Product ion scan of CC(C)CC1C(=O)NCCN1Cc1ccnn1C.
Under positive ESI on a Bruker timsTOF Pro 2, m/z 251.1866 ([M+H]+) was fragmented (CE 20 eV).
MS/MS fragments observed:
95.0611 [999] = C5H7N2+
223.1925 [252] = C12H23N4+
113.0715 [116] = C5H9N2O+
251.1875 [81] = C13H23N4O+
141.1392 [73] = C8H17N2+
155.1185 [25] = C8H15N2O+
CCS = 161.9
